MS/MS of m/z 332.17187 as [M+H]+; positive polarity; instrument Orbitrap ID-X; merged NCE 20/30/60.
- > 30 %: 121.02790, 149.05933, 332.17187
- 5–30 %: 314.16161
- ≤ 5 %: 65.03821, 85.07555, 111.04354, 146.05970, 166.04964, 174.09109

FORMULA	C16H21N5O3
SMILES	CCOc1ccc(C(=O)NCc2nc(OC)nc(N(C)C)n2)cc1
